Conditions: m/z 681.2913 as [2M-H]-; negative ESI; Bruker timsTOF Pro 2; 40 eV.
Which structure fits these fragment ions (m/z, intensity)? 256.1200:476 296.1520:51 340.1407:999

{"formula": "C17H19N5O3", "name": "6-[3-(4-cyclopropyl-4H-1,2,4-triazol-3-yl)piperidine-1-carbonyl]pyridine-3-carboxylic acid", "smiles": "O=C(O)c1ccc(C(=O)N2CCCC(c3nncn3C3CC3)C2)nc1"}
